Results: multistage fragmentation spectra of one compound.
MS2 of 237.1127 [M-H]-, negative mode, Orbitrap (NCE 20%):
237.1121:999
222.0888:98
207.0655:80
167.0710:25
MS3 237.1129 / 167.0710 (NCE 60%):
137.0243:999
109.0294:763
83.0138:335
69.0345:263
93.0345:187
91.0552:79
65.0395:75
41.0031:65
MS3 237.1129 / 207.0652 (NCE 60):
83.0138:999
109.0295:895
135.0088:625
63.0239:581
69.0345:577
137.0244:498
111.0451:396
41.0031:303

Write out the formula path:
C13H17O4-, minus C4H6O gives C9H11O3-
C13H17O4-, minus C2H6 gives C11H11O4-
formula: C13H18O4
np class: Polyketides / Phloroglucinols
smiles: CCCC(=O)c1c(OC)cc(O)c(CC)c1O
name: Deoxyphomalone
reported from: Leptosphaeria etheridgei
